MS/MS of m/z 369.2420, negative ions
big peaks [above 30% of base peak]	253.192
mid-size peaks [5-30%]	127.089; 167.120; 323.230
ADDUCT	[M+HCOO]-
FORMULA	C18H32N2O3
SMILES	CCCC(=O)N1CCCC(C(=O)NC(CC)C2CCOCC2)C1
INSTRUMENT	Bruker timsTOF Pro 2
COLLISION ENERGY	40 eV
CCS	192.7
